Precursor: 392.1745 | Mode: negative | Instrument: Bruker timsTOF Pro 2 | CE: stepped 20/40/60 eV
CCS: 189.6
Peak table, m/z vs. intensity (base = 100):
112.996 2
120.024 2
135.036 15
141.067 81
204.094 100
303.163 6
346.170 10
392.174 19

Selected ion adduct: [M+HCOO]-. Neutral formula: C17H22FN5O2. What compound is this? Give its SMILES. CCCC(NC(N)=O)C(=O)N1CCN(c2cccc(F)c2C#N)CC1.
